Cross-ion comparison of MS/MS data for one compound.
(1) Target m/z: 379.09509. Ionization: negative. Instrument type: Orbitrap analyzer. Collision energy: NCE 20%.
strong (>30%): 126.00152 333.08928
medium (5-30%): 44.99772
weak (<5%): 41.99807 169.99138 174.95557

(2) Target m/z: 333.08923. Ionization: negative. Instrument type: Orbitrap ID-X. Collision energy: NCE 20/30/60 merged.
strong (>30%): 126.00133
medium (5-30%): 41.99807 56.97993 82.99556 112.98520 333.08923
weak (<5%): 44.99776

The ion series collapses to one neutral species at 334.0969 from 379.09509 as [M+HCOO]-; 334.0965 from 333.08923 as [M-H]-.
Question: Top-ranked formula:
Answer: C14H17F3N2O2S
Question: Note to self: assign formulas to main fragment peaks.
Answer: from the [M+HCOO]- precursor, 333.08928 C14H16F3N2O2S-; 126.00152 C5H4NOS-
Question: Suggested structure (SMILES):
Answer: NC(=O)c1ccc(C(=O)NCC2CCC(C(F)(F)F)CC2)s1
